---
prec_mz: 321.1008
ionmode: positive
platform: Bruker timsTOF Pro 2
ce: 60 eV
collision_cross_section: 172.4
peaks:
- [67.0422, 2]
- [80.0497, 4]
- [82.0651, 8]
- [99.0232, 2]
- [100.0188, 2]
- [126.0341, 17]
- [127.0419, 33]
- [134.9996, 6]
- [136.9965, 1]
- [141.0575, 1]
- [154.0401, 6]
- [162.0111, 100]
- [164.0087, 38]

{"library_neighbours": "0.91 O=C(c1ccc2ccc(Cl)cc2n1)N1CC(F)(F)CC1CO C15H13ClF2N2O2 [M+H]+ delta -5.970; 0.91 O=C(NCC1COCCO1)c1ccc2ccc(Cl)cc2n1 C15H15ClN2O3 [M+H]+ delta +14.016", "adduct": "[M+H]+", "formula": "C16H17ClN2O3", "fragments": "162.0111 C9H5ClN+, 127.0419 C9H5N+, 126.0341 C9H4N+, 82.0651 C5H8N+, 80.0497 C5H6N+", "smiles": "COC1CC(CO)N(C(=O)c2ccc3ccc(Cl)cc3n2)C1"}
